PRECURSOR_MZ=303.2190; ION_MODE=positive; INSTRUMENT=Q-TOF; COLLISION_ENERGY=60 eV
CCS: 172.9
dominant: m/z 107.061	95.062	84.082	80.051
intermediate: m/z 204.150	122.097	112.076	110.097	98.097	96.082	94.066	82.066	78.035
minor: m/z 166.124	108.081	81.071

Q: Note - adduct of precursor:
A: [M+H]+
Q: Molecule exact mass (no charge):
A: 302.2107
Q: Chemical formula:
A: C17H26N4O
Q: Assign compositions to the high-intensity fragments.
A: 107.061 C6H7N2+, 95.062 C5H7N2+, 84.082 C5H10N+, 80.051 C5H6N+, 78.035 C5H4N+
Q: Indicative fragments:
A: 84.082 = tetrahydropyridinium (piperidine type)
Q: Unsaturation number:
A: 7
Q: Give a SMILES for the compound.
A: Nc1cc(CN2CCC(CN3CCCCC3=O)CC2)ccn1
Q: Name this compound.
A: 1-({1-[(2-aminopyridin-4-yl)methyl]piperidin-4-yl}methyl)piperidin-2-one
